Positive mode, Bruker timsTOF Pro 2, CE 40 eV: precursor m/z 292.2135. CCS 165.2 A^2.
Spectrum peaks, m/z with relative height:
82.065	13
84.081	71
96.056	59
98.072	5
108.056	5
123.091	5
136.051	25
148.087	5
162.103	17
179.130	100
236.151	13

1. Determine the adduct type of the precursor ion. [M+H]+
2. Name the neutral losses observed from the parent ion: C4H8 (butene) to 236.151
3. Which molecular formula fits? C15H25N5O
4. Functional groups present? amide; secondary amine; piperidine
5. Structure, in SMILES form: c1cnnc(NC2CCN(C(=O)CNC(C)(C)C)CC2)c1
